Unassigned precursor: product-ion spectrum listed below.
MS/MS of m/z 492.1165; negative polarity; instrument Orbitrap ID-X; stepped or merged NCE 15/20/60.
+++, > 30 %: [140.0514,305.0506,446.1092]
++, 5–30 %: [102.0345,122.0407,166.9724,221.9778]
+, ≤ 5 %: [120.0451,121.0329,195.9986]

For [M+HCOO]- the neutral molecule weighs 492.1165 - 44.9982 = 447.1183.
139 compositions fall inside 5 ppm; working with C22H23ClFN3O2S (-0.1 ppm; RDBE 12).
My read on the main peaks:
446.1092 C22H22ClFN3O2S-, loss of formic acid from the adduct (CH2O2)
140.0514 C7H7FNO-, loss of C16H17ClN2O3S
122.0407 C7H5FN-, loss of C16H19ClN2O4S
102.0345 C7H4N-, loss of C16H20ClFN2O4S
In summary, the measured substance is CC(C)(C)c1nc(-c2cccc(Cl)c2)c(CNC(=O)Nc2ccc(CO)c(F)c2)s1, of composition C22H23ClFN3O2S.
